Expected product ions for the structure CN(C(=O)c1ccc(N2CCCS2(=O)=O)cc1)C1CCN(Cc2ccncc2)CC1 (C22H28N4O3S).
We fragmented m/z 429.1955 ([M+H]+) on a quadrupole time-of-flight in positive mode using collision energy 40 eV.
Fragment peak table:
(132.045, 59) (C8H6NO+);(175.124, 199) (C11H15N2+);(224.038, 999) (C10H10NO3S+);(226.035, 80)
